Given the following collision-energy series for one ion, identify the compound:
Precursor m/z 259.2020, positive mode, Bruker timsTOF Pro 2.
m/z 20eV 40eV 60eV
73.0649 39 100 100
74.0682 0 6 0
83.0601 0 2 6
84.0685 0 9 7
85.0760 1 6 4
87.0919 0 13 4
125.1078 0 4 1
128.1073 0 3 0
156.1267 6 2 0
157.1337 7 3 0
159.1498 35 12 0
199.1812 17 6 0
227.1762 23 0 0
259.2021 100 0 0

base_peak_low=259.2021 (C13H27N2O3+); base_peak_high=73.0649 (C4H9O+)
1. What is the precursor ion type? [M+H]+
2. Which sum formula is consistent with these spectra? C13H26N2O3
3. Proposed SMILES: C(CC)(CO)N1CCN(C(=O)C(C)(C)OC)CC1
